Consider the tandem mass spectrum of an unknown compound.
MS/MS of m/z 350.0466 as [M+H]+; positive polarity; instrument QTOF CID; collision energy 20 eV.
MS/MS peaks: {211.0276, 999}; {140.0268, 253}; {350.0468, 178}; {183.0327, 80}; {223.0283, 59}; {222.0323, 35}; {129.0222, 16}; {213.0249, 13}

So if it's [M+H]+, the molecule itself is 350.0466 - 1.0073 = 349.0393 Da.
Accurate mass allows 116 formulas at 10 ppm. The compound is C16H13Cl2N3O2 (+2.4 ppm, 11 rings plus double bonds).
Assign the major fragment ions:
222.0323 C11H9ClNO2+, loss of C5H5ClN2
211.0276 C9H8ClN2O2+, loss of C7H6ClN
183.0327 C8H8ClN2O+, loss of C8H6ClNO
140.0268 C7H7ClN+, loss of C9H7ClN2O2
Pieces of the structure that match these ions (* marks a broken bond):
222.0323 *C(=O)C1CC(=O)N(c2ccccc2Cl)C1
211.0276 *C(=O)CC(*)C(=O)Nc1ccc(Cl)cn1
140.0268 *CN(*)c1ccccc1Cl
The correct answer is 1-(2-chlorophenyl)-N-(5-chloropyridin-2-yl)-5-oxopyrrolidine-3-carboxamide, C16H13Cl2N3O2, SMILES O=C(Nc1ccc(Cl)cn1)C1CC(=O)N(c2ccccc2Cl)C1.
